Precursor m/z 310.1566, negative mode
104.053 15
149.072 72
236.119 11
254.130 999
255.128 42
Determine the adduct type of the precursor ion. [M-H]-. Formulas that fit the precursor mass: C13H24F3N3S (-1.4 ppm), C18H21N3O2 (+1.6 ppm), C10H25N5O4S (+3.7 ppm), C16H26NO3P (-3.7 ppm), C17H26ClNO2 (-4.3 ppm); 25 CHNOPSFCl formulas within 10 ppm. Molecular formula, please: C18H21N3O2. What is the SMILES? CCC(=O)N(C)c1ccccc1C(=O)NCc1ccncc1C. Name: 2-(N-methylpropanamido)-N-[(3-methylpyridin-4-yl)methyl]benzamide. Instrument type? Bruker timsTOF Pro 2. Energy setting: 20 eV. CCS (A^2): 176.5.
